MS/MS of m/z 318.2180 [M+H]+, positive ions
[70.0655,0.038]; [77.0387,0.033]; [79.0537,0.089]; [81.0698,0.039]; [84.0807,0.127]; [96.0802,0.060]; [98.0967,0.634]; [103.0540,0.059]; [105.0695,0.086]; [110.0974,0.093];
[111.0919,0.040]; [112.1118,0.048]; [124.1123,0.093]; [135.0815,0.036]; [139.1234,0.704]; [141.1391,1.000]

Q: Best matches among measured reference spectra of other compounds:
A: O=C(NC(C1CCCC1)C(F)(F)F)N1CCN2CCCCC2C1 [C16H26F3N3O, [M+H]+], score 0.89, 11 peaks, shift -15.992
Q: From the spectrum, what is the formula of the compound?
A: C18H27N3O2
Q: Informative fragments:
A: 84.0807 = tetrahydropyridinium (piperidine type)
Q: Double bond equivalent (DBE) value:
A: 7
Q: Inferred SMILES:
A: COc1ccccc1CCNC(=O)N1CCN2CCCCC2C1
Q: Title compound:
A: N-[2-(2-methoxyphenyl)ethyl]-octahydro-1H-pyrido[1,2-a]pyrazine-2-carboxamide
Q: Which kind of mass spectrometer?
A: Bruker timsTOF Pro 2
Q: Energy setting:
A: 60 eV
Q: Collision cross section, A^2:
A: 170.9
